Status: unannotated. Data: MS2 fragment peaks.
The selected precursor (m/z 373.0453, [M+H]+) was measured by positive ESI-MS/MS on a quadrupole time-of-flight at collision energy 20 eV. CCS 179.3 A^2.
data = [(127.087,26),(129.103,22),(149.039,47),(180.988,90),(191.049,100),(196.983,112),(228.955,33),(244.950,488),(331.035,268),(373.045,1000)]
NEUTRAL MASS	372.0369
PRECURSOR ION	C15H18ClN2O3S2+
FRAGMENTS	331.035 C13H16ClN2O2S2+, 244.950 C9H6ClO2S2+, 228.955 C9H6ClOS2+
NEUTRAL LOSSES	C2H2O (ketene) to 331.035
FORMULA	C15H17ClN2O3S2
RDBE	8
GROUPS	amide; sulfonamide; benzene ring; pyrrolidine; thiophene; aryl chloride
SMILES	CC(=O)N1CCC(NS(=O)(=O)c2c(C)sc3ccc(Cl)cc23)C1
